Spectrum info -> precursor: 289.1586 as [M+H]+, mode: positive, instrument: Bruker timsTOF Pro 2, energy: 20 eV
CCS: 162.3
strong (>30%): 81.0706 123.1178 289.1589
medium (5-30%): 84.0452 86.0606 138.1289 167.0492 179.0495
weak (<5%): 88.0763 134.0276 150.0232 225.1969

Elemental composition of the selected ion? C13H25N2O3S+. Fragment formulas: 150.0232 C4H8NO3S+; 138.1289 C9H16N+; 123.1178 C9H15+; 88.0763 C4H10NO+; 86.0606 C4H8NO+; 84.0452 C4H6NO+; 81.0706 C6H9+. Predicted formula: C13H24N2O3S. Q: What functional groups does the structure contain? sulfonamide; morpholine; pyrrolidine. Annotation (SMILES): O1CCN(S(=O)(=O)N2CCCC2C2CCCC2)CC1. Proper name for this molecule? 4-[(2-cyclopentylpyrrolidin-1-yl)sulfonyl]morpholine.
